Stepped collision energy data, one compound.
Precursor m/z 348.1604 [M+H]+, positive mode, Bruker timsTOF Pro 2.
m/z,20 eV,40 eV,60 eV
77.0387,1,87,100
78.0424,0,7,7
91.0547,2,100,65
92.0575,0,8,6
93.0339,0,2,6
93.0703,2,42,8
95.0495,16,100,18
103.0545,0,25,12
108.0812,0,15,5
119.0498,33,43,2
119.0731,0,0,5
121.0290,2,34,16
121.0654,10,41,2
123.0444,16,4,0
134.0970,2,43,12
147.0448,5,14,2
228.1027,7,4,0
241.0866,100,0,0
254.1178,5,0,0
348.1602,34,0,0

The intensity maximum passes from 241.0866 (C15H13O3+) at low energy to 77.0387 (C6H5+) at high energy.
Which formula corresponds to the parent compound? C22H21NO3
Tentative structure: Cc1ccccc1NC(=O)c1ccccc1OCCOc1ccccc1
